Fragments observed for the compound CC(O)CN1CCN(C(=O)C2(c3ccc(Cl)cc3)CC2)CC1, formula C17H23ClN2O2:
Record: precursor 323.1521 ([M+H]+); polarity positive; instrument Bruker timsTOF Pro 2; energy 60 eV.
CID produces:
strong (>30%): 115.055 116.063
medium (5-30%): 151.031
weak (<5%): 89.039 125.016 149.017
Ion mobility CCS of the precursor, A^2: 177.7
